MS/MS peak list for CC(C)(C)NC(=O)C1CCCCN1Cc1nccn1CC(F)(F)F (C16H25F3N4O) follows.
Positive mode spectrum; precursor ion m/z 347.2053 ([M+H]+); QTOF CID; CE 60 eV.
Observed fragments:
TALL (> 30 %): 84.081 / 112.076 / 163.048 | MEDIUM (5–30 %): 96.081 | SHORT (≤ 5 %): 84.044 / 141.103
Ion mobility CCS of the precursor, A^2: 179.2
